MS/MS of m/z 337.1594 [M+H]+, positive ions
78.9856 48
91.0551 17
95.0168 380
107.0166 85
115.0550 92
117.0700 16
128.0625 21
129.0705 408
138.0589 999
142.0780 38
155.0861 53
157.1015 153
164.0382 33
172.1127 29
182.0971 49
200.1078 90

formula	C17H24N2O3S
precursor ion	C17H25N2O3S+
smiles	CN(CCS(C)(=O)=O)C(=O)NCC1CC12CCc1ccccc12
instrument	Bruker timsTOF Pro 2
collision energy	40 eV
ccs	173.2
